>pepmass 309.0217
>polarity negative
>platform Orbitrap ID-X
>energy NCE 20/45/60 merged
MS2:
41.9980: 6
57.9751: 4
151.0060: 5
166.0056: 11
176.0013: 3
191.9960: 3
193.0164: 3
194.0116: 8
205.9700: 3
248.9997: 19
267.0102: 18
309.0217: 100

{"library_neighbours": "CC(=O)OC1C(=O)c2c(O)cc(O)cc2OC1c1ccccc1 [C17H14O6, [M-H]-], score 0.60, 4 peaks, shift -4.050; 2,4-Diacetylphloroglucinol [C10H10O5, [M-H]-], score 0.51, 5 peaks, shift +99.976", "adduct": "[M-H]-", "neutral_mass": "310.0291", "candidate_formulas": "C12H11ClN4O2S (-0.5 ppm), C9H14N2O6S2 (-1.1 ppm), C20H7ClN2 (-2.6 ppm), C11H9F3O7 (-3.4 ppm); 46 CHNOPSFCl formulas within 5 ppm", "formula": "C12H11ClN4O2S", "fragments": "267.0102 C10H8ClN4OS-; 248.9997 C10H6ClN4S-; 166.0056 C8H5ClNO-", "smiles": "CSc1nc(=O)c(-c2cc(Cl)ccc2NC(C)=O)n[nH]1"}
